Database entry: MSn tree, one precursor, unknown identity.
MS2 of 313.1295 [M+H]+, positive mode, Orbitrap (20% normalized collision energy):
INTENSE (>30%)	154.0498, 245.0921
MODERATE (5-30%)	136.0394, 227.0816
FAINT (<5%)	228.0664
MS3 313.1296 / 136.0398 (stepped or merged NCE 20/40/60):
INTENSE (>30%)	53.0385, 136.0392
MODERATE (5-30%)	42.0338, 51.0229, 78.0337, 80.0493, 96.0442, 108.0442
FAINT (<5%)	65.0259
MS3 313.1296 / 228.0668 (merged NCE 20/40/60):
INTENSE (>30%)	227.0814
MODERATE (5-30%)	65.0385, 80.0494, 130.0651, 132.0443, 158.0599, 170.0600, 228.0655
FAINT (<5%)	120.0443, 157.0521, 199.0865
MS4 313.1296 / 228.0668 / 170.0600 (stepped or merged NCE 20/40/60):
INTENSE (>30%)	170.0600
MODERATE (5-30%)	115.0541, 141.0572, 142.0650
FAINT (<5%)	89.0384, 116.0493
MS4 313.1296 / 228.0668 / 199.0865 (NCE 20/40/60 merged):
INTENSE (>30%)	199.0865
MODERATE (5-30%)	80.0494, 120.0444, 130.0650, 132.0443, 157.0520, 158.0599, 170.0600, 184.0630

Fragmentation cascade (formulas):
C16H17N4O3+, minus C9H11N3O gives C7H6NO2+
C16H17N4O3+, minus C3H7N3 gives C13H10NO3+, minus C2H2O2 gives C11H8NO+
Q: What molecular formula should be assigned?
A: C16H16N4O3
Q: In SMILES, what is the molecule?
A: Cn1cccc(C(=O)NCC(c2ccco2)n2cccn2)c1=O
